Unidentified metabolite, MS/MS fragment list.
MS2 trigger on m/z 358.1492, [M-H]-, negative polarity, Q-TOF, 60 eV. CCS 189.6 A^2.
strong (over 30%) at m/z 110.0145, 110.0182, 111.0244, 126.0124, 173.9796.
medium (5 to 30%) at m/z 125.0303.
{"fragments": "110.0182 C6H3FO-", "formula": "C17H26FNO4S", "rdbe": "5", "groups": "sulfonamide, benzene ring, aryl fluoride", "smiles": "CCC(C)(CC)NS(=O)(=O)c1ccc(OC2CCOCC2)c(F)c1"}
